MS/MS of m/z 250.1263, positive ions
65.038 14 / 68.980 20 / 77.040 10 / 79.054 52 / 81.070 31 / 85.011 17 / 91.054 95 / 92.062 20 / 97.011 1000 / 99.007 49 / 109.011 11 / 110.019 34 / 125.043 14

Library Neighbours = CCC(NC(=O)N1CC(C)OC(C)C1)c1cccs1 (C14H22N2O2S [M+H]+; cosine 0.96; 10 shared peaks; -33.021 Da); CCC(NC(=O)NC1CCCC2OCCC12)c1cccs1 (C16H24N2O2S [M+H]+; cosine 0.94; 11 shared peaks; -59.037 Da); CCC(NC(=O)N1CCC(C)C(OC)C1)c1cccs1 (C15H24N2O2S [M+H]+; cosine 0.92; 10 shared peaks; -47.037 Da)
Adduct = [M+H-NH3]+
Formula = C14H22N2OS
Fragments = 110.019 C6H6S+, 97.011 C5H5S+, 81.070 C6H9+, 79.054 C6H7+
Groups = amide; primary amine; thiophene
Smiles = CC(Cc1cccs1)N(C)C(=O)CC1(N)CCC1
Name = 2-(1-aminocyclobutyl)-N-methyl-N-[1-(thiophen-2-yl)propan-2-yl]acetamide
Instrument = Bruker timsTOF Pro 2
Collision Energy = 60 eV
Ccs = 151.4
